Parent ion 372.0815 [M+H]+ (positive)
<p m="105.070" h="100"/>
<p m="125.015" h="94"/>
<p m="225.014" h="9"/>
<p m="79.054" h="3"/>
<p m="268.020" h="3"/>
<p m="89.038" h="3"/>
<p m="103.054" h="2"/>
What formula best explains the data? C20H18ClNO2S. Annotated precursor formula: C20H19ClNO2S+. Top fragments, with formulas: 225.014 C11H10ClOS+, 125.015 C7H6Cl+, 105.070 C8H9+. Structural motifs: amide, benzene ring, thiophene, aryl chloride. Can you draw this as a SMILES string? CC(NC(=O)c1sccc1OCc1ccc(Cl)cc1)c1ccccc1. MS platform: Orbitrap ID-X. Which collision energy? NCE 15/20/60 merged.
